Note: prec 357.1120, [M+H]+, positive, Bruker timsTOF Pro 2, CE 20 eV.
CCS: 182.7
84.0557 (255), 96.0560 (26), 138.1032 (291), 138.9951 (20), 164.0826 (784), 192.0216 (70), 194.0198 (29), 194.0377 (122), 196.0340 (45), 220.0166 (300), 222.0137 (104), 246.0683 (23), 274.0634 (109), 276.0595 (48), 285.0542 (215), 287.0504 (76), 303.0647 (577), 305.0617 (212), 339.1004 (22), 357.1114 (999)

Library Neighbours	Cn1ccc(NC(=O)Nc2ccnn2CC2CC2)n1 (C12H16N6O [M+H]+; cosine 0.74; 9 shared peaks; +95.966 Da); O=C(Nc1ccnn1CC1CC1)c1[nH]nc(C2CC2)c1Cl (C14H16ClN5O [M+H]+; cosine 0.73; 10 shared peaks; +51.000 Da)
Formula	C18H17ClN4O2
Precursor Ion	C18H18ClN4O2+
Smiles	O=C(Cc1coc(-c2ccc(Cl)cc2)n1)Nc1ccnn1CC1CC1
